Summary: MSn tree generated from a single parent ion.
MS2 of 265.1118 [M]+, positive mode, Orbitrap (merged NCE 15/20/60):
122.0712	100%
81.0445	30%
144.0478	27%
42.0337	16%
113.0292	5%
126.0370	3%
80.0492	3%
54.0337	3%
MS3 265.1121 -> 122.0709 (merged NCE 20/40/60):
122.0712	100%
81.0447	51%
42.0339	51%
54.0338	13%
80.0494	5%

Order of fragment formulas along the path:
C12H17N4OS+ -(C6H9NOS)-> C6H8N3+
{"formula": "C12H17N4OS+", "class": "Pyrimidines and pyrimidine derivatives", "np_class": "Alkaloids / Nicotinic acid alkaloids / Pyridine alkaloids", "smiles": "Cc1ncc(C[n+]2csc(CCO)c2C)c(N)n1", "name": "thiamine", "reported_from": "Escherichia coli, Homo sapiens, Trigonella foenum-graecum, Saccharomyces cerevisiae and 1 more"}
